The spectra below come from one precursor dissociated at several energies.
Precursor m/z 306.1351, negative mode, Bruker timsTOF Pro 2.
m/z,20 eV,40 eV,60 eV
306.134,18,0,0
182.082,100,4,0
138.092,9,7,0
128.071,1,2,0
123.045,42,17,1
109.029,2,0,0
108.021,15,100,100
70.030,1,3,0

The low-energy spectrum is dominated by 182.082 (C9H12NO3-), the high-energy spectrum by 108.021 (C6H4O2-).
Q: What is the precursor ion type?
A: [M-H]-
Q: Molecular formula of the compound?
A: C16H21NO5
Q: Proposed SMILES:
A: CC1(C(=O)O)CCN(C(=O)CCOc2ccccc2OC)C1
